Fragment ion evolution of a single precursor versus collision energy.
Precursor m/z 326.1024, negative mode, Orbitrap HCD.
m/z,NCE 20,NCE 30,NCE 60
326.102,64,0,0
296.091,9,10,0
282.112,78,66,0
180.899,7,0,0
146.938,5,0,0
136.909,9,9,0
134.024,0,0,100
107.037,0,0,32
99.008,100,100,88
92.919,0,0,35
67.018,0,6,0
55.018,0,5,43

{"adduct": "[M-H]-", "fragments": "282.112 C17H16NO3-, 99.008 C4H3O3-", "formula": "C18H17NO5", "class": "Benzene and substituted derivatives / Diphenylethers", "smiles": "COc1ccccc1Oc1ccc(N2CC(C(=O)O)CC2=O)cc1"}
